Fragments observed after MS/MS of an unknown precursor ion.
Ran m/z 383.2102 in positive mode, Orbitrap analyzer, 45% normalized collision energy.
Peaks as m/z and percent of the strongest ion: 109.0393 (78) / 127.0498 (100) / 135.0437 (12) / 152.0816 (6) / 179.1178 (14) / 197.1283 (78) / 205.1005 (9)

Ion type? [M+H]+. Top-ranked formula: C18H30N4O3S. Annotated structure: CCC(CC)n1nc(C(=O)N2CCN(C3CCS(=O)(=O)C3)CC2)cc1C.
